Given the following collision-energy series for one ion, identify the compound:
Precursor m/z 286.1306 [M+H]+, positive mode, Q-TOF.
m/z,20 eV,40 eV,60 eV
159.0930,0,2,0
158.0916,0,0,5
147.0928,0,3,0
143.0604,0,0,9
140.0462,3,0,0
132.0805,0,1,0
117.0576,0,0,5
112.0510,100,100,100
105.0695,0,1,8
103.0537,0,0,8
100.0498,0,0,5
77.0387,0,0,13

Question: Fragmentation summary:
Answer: 112.0510 C4H6N3O+; 77.0387 C6H5+
Question: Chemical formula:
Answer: C14H15N5O2
Question: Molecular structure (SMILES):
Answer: Cn1cnn(Cc2nc(-c3ccc(CC)cc3)no2)c1=O
